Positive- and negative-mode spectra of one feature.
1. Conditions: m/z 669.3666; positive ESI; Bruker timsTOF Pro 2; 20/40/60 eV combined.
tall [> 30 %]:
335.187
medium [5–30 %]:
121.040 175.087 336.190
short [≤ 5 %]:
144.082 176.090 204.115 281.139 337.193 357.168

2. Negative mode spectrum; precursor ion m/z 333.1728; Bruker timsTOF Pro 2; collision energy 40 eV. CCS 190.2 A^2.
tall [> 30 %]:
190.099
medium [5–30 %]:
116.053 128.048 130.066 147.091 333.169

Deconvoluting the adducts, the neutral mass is 334.1797 from 669.3666 as [2M+H]+; 334.1801 from 333.1728 as [M-H]-.
Q: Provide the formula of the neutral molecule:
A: C20H22N4O
Q: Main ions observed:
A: from the [2M+H]+ precursor, 335.187 C20H23N4O+; 175.087 C10H11N2O+; 144.082 C10H10N+; 121.040 C6H5N2O+
Q: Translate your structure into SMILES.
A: N(CCc1c[nH]c2ccccc12)C(=O)c1ccc(NCC2CC2)nc1
